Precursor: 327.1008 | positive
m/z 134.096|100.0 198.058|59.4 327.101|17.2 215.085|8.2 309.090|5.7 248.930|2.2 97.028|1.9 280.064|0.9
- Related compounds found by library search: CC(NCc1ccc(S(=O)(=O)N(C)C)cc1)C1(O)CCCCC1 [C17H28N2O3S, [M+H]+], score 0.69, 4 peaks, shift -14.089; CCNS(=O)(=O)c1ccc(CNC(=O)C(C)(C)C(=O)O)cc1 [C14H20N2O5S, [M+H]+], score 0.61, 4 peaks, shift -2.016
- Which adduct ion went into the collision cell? [M+H]+
- Neutral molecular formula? C14H18N2O5S
- Determine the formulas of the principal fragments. 309.090 C14H17N2O4S+; 215.085 C9H15N2O2S+; 198.058 C9H12NO2S+
- Structural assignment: CCNS(=O)(=O)c1ccc(CNC(=O)C2(C(=O)O)CC2)cc1
- Name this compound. 1-({[4-(ethylsulfamoyl)phenyl]methyl}carbamoyl)cyclopropane-1-carboxylic acid
- Instrument: Orbitrap ID-X
- CE: NCE 15%
